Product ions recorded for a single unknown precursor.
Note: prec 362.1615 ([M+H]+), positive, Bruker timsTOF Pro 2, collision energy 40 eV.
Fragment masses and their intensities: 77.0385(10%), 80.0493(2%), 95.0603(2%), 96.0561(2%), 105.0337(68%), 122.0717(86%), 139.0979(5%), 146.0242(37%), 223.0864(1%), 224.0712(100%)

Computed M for [M+H]+: 362.1615 - 1.0073 = 361.1542
65 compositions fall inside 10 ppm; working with C20H19N5O2 (+1.0 ppm; RDBE 14).
Interpretation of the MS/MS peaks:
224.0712 C14H10NO2+, loss of C6H10N4
146.0242 C8H4NO2+, loss of C12H16N4
139.0979 C6H11N4+, loss of C14H9NO2
122.0717 C6H8N3+, loss of C14H12N2O2
105.0337 C7H5O+, loss of C13H15N5O; benzoyl
77.0385 C6H5+, loss of C14H15N5O2; phenyl
Structural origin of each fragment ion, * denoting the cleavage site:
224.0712 *C(=O)c1ccccc1NC(=O)c1ccccc1
146.0242 *C(=O)Nc1ccccc1C(*)=O
139.0979 *NCCNc1ncccn1
122.0717 *CCNc1ncccn1
Our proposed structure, O=C(Nc1ccccc1C(=O)NCCNc1ncccn1)c1ccccc1, matches the formula C20H19N5O2.
